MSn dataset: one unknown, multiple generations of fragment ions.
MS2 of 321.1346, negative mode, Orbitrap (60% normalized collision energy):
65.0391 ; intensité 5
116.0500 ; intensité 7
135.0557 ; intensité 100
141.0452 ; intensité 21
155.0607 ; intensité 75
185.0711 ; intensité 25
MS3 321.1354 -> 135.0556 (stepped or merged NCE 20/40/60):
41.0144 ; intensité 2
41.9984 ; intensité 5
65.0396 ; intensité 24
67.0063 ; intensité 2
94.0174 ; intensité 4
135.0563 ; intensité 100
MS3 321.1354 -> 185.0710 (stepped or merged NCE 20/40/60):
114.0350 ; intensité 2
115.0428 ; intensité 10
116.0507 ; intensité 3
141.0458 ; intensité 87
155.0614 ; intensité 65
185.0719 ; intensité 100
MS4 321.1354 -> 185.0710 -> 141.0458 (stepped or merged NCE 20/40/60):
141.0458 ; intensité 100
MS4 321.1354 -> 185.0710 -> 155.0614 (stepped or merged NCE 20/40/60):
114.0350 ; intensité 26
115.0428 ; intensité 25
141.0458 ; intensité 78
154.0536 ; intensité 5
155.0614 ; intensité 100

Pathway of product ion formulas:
C18H17N4O2- -(C11H10N2O)-> C7H7N2O-
C18H17N4O2- -(C7H8N2O)-> C11H9N2O- -(C2H4O)-> C9H5N2-
C18H17N4O2- -(C7H8N2O)-> C11H9N2O- -(CH2O)-> C10H7N2-
1. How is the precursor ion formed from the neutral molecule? [M-H]-
2. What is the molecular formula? C18H18N4O2
3. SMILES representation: O=C(NCCn1cnc(C2CC2)cc1=O)c1ccc2cc[nH]c2c1
